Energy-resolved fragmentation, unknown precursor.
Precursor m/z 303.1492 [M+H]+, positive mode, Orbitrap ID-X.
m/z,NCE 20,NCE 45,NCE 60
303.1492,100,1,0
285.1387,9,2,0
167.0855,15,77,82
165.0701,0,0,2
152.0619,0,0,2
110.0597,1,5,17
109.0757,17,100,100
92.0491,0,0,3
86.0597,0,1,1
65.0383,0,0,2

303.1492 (C20H19N2O+) dominates at low energy and 109.0757 (C6H9N2+) at high energy.
FRAGMENTS	167.0855 C13H11+; 109.0757 C6H9N2+
FORMULA	C20H18N2O
NAME	2-[1,1'-biphenyl]-4-yl-N-(5-methyl-2-pyridinyl)acetamide
SMILES	Cc1ccc(NC(=O)Cc2ccc(-c3ccccc3)cc2)nc1
